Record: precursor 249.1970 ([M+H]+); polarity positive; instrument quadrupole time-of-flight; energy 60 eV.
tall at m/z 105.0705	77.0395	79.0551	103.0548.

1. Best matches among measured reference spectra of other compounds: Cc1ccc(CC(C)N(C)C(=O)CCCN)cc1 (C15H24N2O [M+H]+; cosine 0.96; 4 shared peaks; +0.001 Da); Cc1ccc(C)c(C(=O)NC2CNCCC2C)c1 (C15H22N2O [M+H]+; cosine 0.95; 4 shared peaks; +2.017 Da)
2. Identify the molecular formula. C15H24N2O
3. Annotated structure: CCC(Cc1ccc(C)cc1)N(C)C(=O)CCN
